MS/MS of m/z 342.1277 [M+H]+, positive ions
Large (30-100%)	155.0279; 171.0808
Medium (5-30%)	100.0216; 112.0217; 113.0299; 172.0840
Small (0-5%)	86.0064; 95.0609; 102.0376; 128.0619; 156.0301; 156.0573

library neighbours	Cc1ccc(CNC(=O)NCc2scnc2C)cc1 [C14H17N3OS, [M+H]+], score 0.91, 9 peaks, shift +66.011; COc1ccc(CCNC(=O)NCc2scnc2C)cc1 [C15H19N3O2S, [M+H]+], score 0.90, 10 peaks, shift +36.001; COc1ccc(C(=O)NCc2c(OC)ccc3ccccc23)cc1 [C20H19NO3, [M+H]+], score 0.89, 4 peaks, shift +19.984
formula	C18H19N3O2S
precursor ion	C18H20N3O2S+
rdbe	11
groups	methoxy, urea, benzene ring, thiazole
smiles	COc1ccc2cc(CNC(=O)NCc3scnc3C)ccc2c1
name	1-[(6-methoxynaphthalen-2-yl)methyl]-3-[(4-methyl-1,3-thiazol-5-yl)methyl]urea
instrument	Bruker timsTOF Pro 2
collision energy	40 eV
ccs	173.2
